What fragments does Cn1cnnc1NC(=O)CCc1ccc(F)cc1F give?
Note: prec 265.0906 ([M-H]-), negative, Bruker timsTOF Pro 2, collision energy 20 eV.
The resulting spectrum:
high (30-100%):
245.0841 [C12H10FN4O-]
mid (5-30%):
161.0411 217.0894 [C11H10FN4-]
low (0-5%):
83.0361 [C2H3N4-] 189.0479
CCS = 159.9
